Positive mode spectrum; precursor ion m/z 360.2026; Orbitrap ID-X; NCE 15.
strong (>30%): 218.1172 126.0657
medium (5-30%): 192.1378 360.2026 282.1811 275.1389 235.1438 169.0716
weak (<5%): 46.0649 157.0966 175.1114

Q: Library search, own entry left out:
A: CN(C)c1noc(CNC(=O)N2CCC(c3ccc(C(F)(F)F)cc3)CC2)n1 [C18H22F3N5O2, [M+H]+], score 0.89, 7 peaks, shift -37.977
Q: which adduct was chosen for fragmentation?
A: [M+H]+
Q: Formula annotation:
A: C18H25N5O3
Q: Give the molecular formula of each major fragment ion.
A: 235.1438 C13H19N2O2+; 218.1172 C13H16NO2+; 192.1378 C12H18NO+; 169.0716 C6H9N4O2+; 126.0657 C5H8N3O+
Q: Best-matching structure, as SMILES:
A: COc1cccc(C2CCN(C(=O)NCc3nc(N(C)C)no3)CC2)c1
